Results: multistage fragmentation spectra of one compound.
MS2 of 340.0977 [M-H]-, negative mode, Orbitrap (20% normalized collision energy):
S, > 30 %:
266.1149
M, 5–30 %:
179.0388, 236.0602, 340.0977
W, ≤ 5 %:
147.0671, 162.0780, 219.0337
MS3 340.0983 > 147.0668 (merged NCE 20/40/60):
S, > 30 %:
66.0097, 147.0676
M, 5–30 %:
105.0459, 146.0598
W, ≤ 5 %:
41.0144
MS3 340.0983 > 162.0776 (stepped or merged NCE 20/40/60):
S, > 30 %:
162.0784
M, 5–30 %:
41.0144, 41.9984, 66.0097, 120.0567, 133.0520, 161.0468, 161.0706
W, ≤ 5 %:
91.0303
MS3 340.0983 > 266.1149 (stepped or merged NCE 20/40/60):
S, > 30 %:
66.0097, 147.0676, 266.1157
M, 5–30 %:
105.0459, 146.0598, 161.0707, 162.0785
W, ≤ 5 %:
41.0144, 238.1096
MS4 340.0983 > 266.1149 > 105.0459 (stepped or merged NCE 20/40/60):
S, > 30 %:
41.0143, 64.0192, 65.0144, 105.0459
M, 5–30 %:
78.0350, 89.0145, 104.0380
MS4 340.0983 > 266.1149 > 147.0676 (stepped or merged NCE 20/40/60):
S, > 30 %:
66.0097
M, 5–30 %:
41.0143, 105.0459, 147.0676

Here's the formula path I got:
C15H14N7OS- -(C8H7N3OS)-> C7H7N4-
Which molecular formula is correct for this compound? C15H15N7OS. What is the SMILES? Cc1cc(C)n2nc(SCC(=O)NN=Cc3cccnc3)nc2n1. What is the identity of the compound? 2-[(5,7-dimethyl[1,2,4]triazolo[1,5-a]pyrimidin-2-yl)sulfanyl]-N'-(3-pyridinylmethylene)acetohydrazide.
